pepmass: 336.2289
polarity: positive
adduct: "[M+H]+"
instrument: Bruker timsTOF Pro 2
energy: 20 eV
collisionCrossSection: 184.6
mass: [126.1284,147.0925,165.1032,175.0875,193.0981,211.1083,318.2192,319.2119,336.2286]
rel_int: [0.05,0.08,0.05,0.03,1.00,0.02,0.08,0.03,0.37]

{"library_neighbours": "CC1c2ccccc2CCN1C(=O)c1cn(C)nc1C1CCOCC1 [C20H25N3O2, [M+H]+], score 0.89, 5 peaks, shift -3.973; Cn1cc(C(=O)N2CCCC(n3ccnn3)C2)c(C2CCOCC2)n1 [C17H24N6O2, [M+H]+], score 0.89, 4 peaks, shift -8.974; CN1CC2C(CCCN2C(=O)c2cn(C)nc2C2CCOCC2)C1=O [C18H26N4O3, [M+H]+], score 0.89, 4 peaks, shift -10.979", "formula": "C18H29N3O3", "precursor_ion": "C18H30N3O3+", "fragments": "318.2192 C18H28N3O2+, 193.0981 C10H13N2O2+, 165.1032 C9H13N2O+, 147.0925 C9H11N2+, 126.1284 C8H16N+", "smiles": "Cn1cc(C(=O)NCC(O)C2CCCCC2)c(C2CCOCC2)n1"}
